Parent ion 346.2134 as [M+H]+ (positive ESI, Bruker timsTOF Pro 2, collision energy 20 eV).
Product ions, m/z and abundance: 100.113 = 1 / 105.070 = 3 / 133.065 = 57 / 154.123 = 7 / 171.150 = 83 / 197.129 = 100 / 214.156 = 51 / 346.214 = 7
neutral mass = 345.2052
precursor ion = C19H28N3O3+
fragments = 214.156 C10H20N3O2+, 197.129 C10H17N2O2+, 171.150 C9H19N2O+, 154.123 C9H16NO+, 133.065 C9H9O+, 105.070 C8H9+
formula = C19H27N3O3
rdbe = 8
groups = amide; urea; benzene ring
smiles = O=C(NCCC(=O)N1CCCCCC1)NC1CCOc2ccccc21
